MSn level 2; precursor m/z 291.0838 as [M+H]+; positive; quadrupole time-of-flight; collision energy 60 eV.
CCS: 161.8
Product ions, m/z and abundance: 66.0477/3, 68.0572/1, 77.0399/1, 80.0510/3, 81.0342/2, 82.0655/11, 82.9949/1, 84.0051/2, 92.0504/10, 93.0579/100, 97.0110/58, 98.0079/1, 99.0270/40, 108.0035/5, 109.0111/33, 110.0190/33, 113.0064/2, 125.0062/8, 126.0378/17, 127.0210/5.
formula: C11H18N2O3S2
name: 3-methyl-N-[2-(5-sulfamoylthiophen-2-yl)ethyl]butanamide
smiles: CC(C)CC(=O)NCCc1ccc(S(N)(=O)=O)s1
